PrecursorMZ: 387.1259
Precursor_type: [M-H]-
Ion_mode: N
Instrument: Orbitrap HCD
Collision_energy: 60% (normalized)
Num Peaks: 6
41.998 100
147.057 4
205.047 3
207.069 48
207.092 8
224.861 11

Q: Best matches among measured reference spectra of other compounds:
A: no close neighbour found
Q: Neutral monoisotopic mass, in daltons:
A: 388.1336
Q: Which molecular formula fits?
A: C22H17FN4O2
Q: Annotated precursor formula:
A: C22H16FN4O2-
Q: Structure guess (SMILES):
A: O=C(Nc1ccccc1F)NC1N=C(c2ccccc2)c2ccccc2NC1=O
